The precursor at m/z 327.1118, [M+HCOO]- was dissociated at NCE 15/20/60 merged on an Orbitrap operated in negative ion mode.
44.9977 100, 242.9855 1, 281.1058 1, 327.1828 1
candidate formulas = C14H19ClN2O2 (+0.3 ppm), C11H22O6S (-0.4 ppm), C13H19N2O3P (+1.0 ppm), C10H17F3N4S (+3.5 ppm); 12 CHNOPSFCl formulas within 5 ppm
formula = C14H19ClN2O2
smiles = CCC1(O)CCN(C(=O)NCc2cccc(Cl)c2)C1
